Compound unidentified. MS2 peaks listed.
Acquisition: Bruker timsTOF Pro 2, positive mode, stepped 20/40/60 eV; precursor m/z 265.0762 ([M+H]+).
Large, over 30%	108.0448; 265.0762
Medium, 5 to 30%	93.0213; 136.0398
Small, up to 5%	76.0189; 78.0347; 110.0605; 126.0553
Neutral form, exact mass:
264.0681
Which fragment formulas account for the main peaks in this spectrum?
136.0398 C7H6NO2+; 108.0448 C6H6NO+; 78.0347 C5H4N+
Formula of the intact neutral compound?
C11H12N4O2S
Total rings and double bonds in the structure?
8
Substructure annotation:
amide, methoxy, pyridine
Resolved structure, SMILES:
CCc1nnc(NC(=O)c2cc(OC)ccn2)s1
